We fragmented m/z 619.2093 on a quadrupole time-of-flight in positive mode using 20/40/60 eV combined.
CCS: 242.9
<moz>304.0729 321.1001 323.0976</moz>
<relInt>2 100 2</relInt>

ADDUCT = [2M+Na]+
FORMULA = C12H18N4O3S
